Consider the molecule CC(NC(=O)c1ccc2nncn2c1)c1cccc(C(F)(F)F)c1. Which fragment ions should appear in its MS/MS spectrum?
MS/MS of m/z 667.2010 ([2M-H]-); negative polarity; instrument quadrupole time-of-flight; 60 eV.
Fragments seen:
BEGIN PEAKS
91.0304 ... 18%
118.0394 ... 69% = C6H4N3-
118.0429 ... 100%
END PEAKS
Ion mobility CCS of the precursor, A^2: 245.7
